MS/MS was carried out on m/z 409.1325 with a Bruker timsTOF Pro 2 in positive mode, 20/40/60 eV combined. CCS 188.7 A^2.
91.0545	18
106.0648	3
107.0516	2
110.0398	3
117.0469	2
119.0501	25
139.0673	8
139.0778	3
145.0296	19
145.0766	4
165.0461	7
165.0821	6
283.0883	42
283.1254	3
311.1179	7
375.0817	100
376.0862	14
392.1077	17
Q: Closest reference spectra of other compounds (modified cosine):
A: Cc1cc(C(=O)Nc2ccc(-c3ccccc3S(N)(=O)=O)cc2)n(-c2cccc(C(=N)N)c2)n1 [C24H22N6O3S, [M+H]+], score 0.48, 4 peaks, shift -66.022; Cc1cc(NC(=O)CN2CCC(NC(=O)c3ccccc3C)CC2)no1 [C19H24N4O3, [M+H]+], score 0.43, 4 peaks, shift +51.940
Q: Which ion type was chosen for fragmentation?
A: [M+NH4]+
Q: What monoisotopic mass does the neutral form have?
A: 391.1002
Q: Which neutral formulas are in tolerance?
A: C11H20F6NO5P (+0.9 ppm), C21H14F5NO (-2.3 ppm), C18H18FN3O4S (-3.9 ppm); 156 CHNOPSFCl formulas within 10 ppm
Q: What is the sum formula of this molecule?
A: C18H18FN3O4S
Q: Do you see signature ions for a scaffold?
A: 91.0545 = benzyl/tropylium
Q: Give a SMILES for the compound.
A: S1(=O)(=O)CCCN1c1ccc(F)c(NC(=O)Cc2ccc(C(N)=O)cc2)c1
Q: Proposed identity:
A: 4-({[5-(1,1-dioxo-1lambda6,2-thiazolidin-2-yl)-2-fluorophenyl]carbamoyl}methyl)benzamide
